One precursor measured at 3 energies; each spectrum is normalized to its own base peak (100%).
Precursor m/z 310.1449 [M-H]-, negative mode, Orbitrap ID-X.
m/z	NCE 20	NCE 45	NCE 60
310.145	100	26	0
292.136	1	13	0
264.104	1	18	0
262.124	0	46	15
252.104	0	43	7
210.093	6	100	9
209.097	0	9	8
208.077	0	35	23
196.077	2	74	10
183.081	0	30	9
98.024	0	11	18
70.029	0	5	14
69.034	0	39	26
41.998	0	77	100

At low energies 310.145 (C19H20NO3-) dominates the spectrum; 41.998 (CNO-) does so at high energies.
Fragment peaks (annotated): 292.136 C19H18NO2-; 264.104 C17H14NO2-; 262.124 C18H16NO-; 252.104 C16H14NO2-; 210.093 C14H12NO-; 208.077 C14H10NO-; 196.077 C13H10NO-; 183.081 C13H11O-. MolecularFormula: C19H21NO3. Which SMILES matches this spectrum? c1ccccc1-c1ccc(C(=O)NCC2(O)CCOCC2)cc1.
